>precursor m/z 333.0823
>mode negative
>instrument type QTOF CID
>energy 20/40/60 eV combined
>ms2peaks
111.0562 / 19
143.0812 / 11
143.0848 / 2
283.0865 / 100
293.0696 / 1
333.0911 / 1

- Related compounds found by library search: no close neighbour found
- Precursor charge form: [M-H]-
- Monoisotopic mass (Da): 334.0896
- Which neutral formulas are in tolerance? C14H17ClF2N2O3 (0.0 ppm), C15H12F6N2 (-2.7 ppm), C7H14ClF3N8O2 (+4.6 ppm), C11H16F5N2O2P (+7.8 ppm); 89 CHNOPSFCl formulas within 10 ppm
- Elemental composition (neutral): C14H17ClF2N2O3
- Propose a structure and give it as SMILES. COC1CNC(C(=O)NCc2cc(Cl)ccc2OC(F)F)C1
